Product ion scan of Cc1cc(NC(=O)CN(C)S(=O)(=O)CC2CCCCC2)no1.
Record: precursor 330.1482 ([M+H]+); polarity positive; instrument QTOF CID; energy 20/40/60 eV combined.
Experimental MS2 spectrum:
69.0703=31 <C5H9+>,92.0166=23 <C2H6NOS+>,95.0858=328 <C7H11+>,97.1014=330 <C7H13+>
98.0716=25,99.0556=451 <C4H7N2O+>,110.0266=24 <C2H8NO2S+>,126.0669=27 <C5H8N3O+>
139.0508=30 <C6H7N2O2+>,140.1437=67,168.0770=40 <C7H10N3O2+>,169.0850=61
170.0932=411 <C7H12N3O2+>,204.1060=999 <C9H18NO2S+>,206.1023=61,330.1485=544 <C14H24N3O4S+>
